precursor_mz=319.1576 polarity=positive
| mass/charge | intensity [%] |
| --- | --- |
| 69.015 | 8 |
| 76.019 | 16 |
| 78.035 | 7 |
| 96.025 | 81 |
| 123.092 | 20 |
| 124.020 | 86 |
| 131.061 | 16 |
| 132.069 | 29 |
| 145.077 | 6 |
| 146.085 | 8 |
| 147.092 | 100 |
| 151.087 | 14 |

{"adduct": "[M+H]+", "formula": "C16H19FN4O2", "fragments": "132.069 C8H8N2+, 124.020 C6H3FNO+, 96.025 C5H3FN+", "name": "4-[(2S,4R)-2-(4,5-dimethyl-1H-imidazol-2-yl)-4-methoxypyrrolidine-1-carbonyl]-3-fluoropyridine", "smiles": "COC1CC(c2nc(C)c(C)[nH]2)N(C(=O)c2ccncc2F)C1", "instrument": "Bruker timsTOF Pro 2", "collision_energy": "60 eV"}
